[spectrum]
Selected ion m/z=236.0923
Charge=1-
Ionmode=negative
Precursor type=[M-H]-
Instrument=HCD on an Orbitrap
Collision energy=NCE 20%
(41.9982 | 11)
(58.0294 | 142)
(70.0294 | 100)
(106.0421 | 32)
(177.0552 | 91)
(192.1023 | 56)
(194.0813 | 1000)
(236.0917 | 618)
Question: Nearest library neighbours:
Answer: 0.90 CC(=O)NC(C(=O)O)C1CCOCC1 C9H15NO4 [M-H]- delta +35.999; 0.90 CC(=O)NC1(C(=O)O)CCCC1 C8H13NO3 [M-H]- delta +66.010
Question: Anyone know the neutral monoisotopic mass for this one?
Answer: 237.1001
Question: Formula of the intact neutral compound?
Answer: C12H15NO4
Question: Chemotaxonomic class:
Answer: Organic acids and derivatives > Carboxylic acids and derivatives > Amino acids, peptides, and analogues
Question: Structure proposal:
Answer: COc1ccc(CC(NC(C)=O)C(=O)O)cc1
Question: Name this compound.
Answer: 2-acetamido-3-(4-methoxyphenyl)propanoic Acid
